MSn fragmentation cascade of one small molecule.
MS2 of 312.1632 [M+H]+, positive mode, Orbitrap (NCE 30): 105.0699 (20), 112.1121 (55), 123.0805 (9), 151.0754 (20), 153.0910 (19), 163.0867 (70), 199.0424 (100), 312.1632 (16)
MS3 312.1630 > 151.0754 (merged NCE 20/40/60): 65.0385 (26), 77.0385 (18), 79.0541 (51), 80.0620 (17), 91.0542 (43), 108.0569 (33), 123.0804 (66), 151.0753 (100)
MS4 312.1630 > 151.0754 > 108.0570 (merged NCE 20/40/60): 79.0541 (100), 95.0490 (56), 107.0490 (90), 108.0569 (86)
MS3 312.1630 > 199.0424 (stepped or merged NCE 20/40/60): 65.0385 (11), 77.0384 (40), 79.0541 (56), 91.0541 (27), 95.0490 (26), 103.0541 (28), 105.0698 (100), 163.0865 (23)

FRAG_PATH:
C16H26NO3S+ -(C7H15N)-> C9H11O3S+
Molecular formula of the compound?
C16H25NO3S
Inferred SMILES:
COc1c(C)cc(S(=O)(=O)N2CC(C)CC(C)C2)cc1C
